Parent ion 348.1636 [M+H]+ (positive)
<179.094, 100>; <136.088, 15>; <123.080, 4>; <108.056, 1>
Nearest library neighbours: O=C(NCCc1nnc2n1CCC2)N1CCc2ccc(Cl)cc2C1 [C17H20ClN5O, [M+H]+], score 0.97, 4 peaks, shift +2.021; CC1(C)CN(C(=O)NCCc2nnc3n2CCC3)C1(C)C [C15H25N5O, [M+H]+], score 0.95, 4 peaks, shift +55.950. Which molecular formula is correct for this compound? C17H19F2N5O. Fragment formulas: 179.094 C8H11N4O+. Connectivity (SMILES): O=C(NCCc1nnc2n1CCC2)N1CCc2c(F)cc(F)cc2C1. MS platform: Bruker timsTOF Pro 2. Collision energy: 40 eV. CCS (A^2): 185.2.
